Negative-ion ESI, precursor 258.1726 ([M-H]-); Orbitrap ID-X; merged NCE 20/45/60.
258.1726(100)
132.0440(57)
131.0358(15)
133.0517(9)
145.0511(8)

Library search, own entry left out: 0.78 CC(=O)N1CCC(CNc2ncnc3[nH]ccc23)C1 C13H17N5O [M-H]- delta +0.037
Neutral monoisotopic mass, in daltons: 259.1797
Formula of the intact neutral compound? C14H21N5
Any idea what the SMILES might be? CCCN1CCC(CNc2nccc3[nH]cnc23)C1
